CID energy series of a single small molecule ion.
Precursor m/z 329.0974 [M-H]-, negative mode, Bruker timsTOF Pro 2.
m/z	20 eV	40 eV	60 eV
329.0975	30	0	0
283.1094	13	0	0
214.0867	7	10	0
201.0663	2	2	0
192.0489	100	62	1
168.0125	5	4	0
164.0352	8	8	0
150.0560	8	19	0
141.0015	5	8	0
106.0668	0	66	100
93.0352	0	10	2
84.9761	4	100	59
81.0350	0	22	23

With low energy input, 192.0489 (C10H10NOS-) is the prominent product ion; with high energy input, 106.0668 (C7H8N-) is.
- Give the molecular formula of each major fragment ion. 283.1094 C16H15N2O3-; 192.0489 C10H10NOS-; 150.0560 C8H8NO2-; 106.0668 C7H8N-; 84.9761 C3HOS-; 81.0350 C5H5O-
- What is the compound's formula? C17H18N2O3S
- Give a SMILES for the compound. Cc1cccc(NC(=O)C2CSCN2C(=O)c2occc2C)c1
- Compound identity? 3-(3-methylfuran-2-carbonyl)-N-(3-methylphenyl)-1,3-thiazolidine-4-carboxamide
